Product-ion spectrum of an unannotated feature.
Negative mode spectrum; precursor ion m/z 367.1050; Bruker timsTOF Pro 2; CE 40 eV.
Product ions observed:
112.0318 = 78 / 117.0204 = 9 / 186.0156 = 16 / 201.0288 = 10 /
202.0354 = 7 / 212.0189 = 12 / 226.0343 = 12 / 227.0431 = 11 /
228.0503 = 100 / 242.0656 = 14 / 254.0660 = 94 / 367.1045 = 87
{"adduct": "[M-H]-", "formula": "C14H12F4N8", "smiles": "Fc1cnc(N2CCN(c3nc(C(F)(F)F)nc4[nH]cnc34)CC2)nc1", "name": "6-[4-(5-fluoropyrimidin-2-yl)piperazin-1-yl]-2-(trifluoromethyl)-9H-purine"}
